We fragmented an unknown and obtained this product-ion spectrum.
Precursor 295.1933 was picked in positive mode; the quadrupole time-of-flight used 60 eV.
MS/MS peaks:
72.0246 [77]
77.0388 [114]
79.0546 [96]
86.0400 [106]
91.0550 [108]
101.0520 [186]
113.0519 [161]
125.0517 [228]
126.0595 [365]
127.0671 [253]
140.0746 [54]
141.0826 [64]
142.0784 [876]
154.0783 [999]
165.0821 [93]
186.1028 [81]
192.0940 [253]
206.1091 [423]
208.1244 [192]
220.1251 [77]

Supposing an [M+H]+ ion, M works out to 295.1933 - 1.0073 = 294.1860 Da.
My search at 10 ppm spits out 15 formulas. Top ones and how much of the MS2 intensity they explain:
C15H23FN4O +1.5 ppm, 98%
C13H28FN2O2P -4.1 ppm, 39%
C18H22N4 +5.4 ppm, 67%
C8H20F2N10 +6.7 ppm, 70%
C10H26N6O2S +7.6 ppm, 58%
Most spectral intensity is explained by C15H23FN4O; it sits at +1.5 ppm with RDBE 6.
So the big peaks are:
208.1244 C11H15FN3+, loss of C4H9NO
206.1091 C11H13FN3+, loss of C4H11NO
192.0940 C10H11FN3+, loss of C5H13NO
154.0783 C7H9FN3+, loss of C8H15NO
142.0784 C6H9FN3+, loss of C9H15NO
127.0671 C6H8FN2+, loss of C9H16N2O
126.0595 C6H7FN2+, loss of C9H17N2O
125.0517 C6H6FN2+, loss of C9H18N2O
113.0519 C5H6FN2+, loss of C10H18N2O
ID: Cc1nc(C)c(F)c(N2CC(CN)C3(CCOCC3)C2)n1  FORMULA: C15H23FN4O
